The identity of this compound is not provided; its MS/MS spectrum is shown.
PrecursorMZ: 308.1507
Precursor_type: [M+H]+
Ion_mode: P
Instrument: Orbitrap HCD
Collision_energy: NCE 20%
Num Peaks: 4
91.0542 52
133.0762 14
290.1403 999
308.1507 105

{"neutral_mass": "307.1433", "precursor_ion": "C17H18N5O+", "fragments": "290.1403 C17H16N5+, 91.0542 C7H7+", "neutral_losses": "H2O (water) to 290.1403", "diagnostic_ions": "91.0542 = benzyl/tropylium", "formula": "C17H17N5O", "rdbe": "12", "groups": "alcohol, aniline nitrogen, benzene ring", "smiles": "Nc1nc(NCc2ccccc2)nc(-c2ccccc2CO)n1", "name": "Ogerin"}
